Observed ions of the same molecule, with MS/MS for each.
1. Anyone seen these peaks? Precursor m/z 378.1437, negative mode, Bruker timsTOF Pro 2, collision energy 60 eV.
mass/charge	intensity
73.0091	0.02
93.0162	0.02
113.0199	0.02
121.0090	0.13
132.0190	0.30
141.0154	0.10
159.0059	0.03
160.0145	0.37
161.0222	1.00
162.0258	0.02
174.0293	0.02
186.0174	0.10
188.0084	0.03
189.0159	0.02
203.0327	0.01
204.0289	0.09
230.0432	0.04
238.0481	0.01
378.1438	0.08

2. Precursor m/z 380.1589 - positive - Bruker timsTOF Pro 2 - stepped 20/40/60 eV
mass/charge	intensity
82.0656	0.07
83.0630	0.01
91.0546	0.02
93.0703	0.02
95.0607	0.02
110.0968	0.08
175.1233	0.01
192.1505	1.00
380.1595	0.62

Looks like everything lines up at 379.1510 from 378.1437 as [M-H]-, 379.1516 from 380.1589 as [M+H]+ neutral.
Formula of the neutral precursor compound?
C19H20F3N3O2
Major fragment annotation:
from the [M-H]- precursor, 204.0289 C8H5F3NO2-; 186.0174 C8H3F3NO-; 161.0222 C7H4F3O-; 141.0154 C7H3F2O-; 121.0090 C7H2FO-
Structure, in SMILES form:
Cn1nccc1C1CC2CCC(C1)N2C(=O)c1ccc(C(F)(F)F)cc1O
